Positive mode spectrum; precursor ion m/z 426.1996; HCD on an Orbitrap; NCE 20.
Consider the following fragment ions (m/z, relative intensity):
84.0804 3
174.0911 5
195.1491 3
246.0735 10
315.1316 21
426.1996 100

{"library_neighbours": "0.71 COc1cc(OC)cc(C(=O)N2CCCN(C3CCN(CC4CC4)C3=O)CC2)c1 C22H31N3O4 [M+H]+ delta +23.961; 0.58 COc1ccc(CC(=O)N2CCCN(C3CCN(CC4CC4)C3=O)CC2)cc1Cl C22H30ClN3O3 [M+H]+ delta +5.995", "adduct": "[M+H]+", "formula": "C21H26F3N3O3", "fragments": "315.1316 C15H18F3N2O2+, 246.0735 C11H11F3NO2+, 174.0911 C11H12NO+", "name": "1-(CYCLOPROPYLMETHYL)-3-{4-[2-(TRIFLUOROMETHOXY)BENZOYL]-1,4-DIAZEPAN-1-YL}PYRROLIDIN-2-ONE", "smiles": "O=C(c1ccccc1OC(F)(F)F)N1CCCN(C2CCN(CC3CC3)C2=O)CC1"}
